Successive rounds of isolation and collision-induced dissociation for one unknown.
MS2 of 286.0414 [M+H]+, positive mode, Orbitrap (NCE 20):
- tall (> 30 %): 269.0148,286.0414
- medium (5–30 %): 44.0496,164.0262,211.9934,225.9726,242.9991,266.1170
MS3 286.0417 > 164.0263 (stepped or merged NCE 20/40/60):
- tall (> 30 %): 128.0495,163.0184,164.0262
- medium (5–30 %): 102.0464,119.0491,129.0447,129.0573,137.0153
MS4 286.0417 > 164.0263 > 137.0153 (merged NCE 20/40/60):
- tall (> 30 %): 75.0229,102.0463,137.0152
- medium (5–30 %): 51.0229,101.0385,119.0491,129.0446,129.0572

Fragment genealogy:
C11H13ClN3O2S+ -(C2H6N2O2S)-> C9H7ClN+ -(CHN)-> C8H6Cl+
- Provide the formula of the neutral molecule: C11H12ClN3O2S
- Class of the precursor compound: Organoheterocyclic compounds > Isoquinolines and derivatives
- Putative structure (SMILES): NCCNS(=O)(=O)c1ccc(Cl)c2ccncc12
